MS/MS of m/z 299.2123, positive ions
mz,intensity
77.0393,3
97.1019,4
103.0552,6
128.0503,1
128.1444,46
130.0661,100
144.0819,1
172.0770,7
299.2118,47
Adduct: [M+H]+
Formula: C19H26N2O
Precursor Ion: C19H27N2O+
Fragments: 172.0770 C11H10NO+; 130.0661 C9H8N+; 128.1444 C8H18N+; 97.1019 C7H13+
Groups: amide, benzene ring, indole
Smiles: c1cc(CCC(=O)N(C)CC2CCCCC2)cc2cc[nH]c12
Instrument: Bruker timsTOF Pro 2
Collision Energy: 20/40/60 eV combined
Ccs: 177.2
